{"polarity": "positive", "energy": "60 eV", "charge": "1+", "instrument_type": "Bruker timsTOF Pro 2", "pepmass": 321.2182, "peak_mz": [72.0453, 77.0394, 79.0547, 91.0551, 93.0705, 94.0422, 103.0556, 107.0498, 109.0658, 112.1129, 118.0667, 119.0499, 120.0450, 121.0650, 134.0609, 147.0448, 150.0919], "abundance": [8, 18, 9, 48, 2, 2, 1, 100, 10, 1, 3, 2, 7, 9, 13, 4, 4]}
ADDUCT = [M+H]+
NEUTRAL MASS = 320.2100
PRECURSOR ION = C18H29N2O3+
FRAGMENTS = 134.0609 C8H8NO+; 109.0658 C7H9O+; 107.0498 C7H7O+; 91.0551 C7H7+; 77.0394 C6H5+
DIAGNOSTIC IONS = 91.0551 = benzyl/tropylium; 77.0394 = phenyl
FORMULA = C18H28N2O3
RDBE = 6
GROUPS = amide, alcohol, tertiary amine, benzene ring, pyrrolidine
SMILES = CCCC1(CO)CCN(Cc2ccccc2OCC(=O)NC)C1
